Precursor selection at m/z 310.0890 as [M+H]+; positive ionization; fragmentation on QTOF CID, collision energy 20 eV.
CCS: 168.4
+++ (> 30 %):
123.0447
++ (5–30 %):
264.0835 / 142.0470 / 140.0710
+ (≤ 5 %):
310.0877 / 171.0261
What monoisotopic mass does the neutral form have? 309.0813. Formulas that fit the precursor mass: C15H13F2NO4 (+1.5 ppm), C11H18ClFN3O2P (+2.6 ppm), C7H17F2N3O6S (+3.6 ppm), C9H14F2N5O3P (+4.8 ppm); 51 CHNOPSFCl formulas within 10 ppm. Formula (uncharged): C15H13F2NO4. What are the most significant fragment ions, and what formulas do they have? 264.0835 C14H12F2NO2+, 142.0470 C7H6F2N+, 140.0710 C7H10NO2+. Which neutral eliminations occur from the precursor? CH2O2 (formic acid (or H2O + CO)) to 264.0835. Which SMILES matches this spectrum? CCc1ccc(C(=O)NC(C(=O)O)c2ccc(F)c(F)c2)o1.
